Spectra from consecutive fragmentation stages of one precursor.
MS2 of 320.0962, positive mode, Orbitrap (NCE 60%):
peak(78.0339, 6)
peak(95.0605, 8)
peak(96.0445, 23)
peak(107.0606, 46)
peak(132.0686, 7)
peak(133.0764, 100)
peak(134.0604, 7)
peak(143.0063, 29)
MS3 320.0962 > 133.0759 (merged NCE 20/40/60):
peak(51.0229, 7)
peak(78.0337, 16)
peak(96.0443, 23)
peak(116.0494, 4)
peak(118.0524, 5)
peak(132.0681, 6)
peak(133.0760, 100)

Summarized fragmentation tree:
C16H16ClFN3O+ -(C8H7ClFNO)-> C8H9N2+
What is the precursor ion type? [M+H]+. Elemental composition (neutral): C16H15ClFN3O. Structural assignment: n1ccccc1N1CC(NC(=O)Cc2c(F)cccc2Cl)C1. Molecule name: 2-(2-chloro-6-fluorophenyl)-N-[1-(pyridin-2-yl)azetidin-3-yl]acetamide.
